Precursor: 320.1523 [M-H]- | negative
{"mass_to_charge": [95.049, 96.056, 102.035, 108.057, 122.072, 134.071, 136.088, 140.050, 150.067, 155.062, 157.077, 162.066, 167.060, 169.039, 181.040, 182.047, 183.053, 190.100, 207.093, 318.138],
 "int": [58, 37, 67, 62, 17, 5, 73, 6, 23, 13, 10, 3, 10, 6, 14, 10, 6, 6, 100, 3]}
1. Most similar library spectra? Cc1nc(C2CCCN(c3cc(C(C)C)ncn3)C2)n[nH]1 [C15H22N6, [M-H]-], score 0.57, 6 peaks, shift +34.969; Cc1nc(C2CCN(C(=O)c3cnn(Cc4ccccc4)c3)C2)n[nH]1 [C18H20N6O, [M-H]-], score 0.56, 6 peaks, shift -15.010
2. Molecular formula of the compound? C18H19N5O
3. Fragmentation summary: 207.093 C14H11N2-; 136.088 C7H10N3-; 108.057 C5H6N3-; 102.035 C7H4N-; 95.049 C6H7O-
4. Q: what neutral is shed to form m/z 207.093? C4H7N3O
5. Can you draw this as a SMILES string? C1(C(=O)NC2(c3ccc(C#N)cc3)CC2)CCc2nnc(C)n2C1
6. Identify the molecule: N-[1-(4-cyanophenyl)cyclopropyl]-3-methyl-5H,6H,7H,8H-[1,2,4]triazolo[4,3-a]pyridine-6-carboxamide
7. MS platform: Bruker timsTOF Pro 2
8. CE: 40 eV
9. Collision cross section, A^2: 183.3
